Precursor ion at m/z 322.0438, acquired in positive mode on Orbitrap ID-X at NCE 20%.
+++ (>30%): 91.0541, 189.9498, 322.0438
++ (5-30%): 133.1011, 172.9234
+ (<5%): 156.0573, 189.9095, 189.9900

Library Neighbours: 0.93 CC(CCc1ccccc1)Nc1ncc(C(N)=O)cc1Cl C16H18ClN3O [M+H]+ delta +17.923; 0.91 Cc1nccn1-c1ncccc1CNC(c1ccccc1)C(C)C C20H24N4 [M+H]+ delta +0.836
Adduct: [M+H]+
Formula: C15H16BrNO2
Rdbe: 8
Smiles: CC(CCc1ccccc1)NC(=O)c1ccc(Br)o1
Name: 5-bromo-N-(4-phenylbutan-2-yl)furan-2-carboxamide
